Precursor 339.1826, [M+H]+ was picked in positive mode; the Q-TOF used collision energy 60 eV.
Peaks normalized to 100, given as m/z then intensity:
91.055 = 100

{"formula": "C19H22N4O2", "fragments": "91.055 C7H7+", "groups": "amide, benzene ring, pyrazole", "smiles": "Cc1noc(C)c1C(C)(C)C(=O)Nc1cnn(Cc2ccccc2)c1", "name": "N-(1-benzyl-1H-pyrazol-4-yl)-2-(3,5-dimethyl-1,2-oxazol-4-yl)-2-methylpropanamide"}
